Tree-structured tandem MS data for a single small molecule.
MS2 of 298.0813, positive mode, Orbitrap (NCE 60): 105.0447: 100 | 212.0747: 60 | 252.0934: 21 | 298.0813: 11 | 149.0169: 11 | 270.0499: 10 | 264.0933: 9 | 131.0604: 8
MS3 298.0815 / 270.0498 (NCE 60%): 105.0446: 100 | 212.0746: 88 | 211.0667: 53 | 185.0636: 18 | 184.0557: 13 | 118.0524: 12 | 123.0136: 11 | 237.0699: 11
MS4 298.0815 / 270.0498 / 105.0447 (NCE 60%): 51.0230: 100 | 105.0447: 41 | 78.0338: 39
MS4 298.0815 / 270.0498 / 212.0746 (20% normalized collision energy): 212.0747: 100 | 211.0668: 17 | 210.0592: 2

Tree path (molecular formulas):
C16H13FN3S+, minus C2H4 gives C14H9FN3S+
Question: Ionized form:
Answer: [M+H]+
Question: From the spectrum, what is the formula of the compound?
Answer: C16H12FN3S
Question: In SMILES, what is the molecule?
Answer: Fc1ccc(-c2nc3n(c2-c2ccncc2)CCS3)cc1
